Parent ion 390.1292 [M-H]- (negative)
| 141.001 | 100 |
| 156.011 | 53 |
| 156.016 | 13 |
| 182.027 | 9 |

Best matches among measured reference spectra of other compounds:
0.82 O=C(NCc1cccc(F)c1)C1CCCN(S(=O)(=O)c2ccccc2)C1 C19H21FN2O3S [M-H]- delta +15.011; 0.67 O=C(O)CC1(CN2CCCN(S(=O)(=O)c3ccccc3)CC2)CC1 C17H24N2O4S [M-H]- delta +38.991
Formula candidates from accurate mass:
C19H22FN3O3S (-0.3 ppm), C18H24ClF2NO4 (+0.7 ppm), C13H25Cl2F2N5O2 (+2.9 ppm), C12H19F2N9O2S (+3.7 ppm), C10H18F5N9S (+9.9 ppm); 125 CHNOPSFCl formulas within 10 ppm
State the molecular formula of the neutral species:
C19H22FN3O3S
Assign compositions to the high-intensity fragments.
141.001 C6H5O2S-
Molecule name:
4-(benzenesulfonyl)-N-[(4-fluorophenyl)methyl]-1,4-diazepane-1-carboxamide
What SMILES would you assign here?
O=C(NCc1ccc(F)cc1)N1CCCN(S(=O)(=O)c2ccccc2)CC1
Instrument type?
Bruker timsTOF Pro 2
Which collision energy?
60 eV
Collision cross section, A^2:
187.6
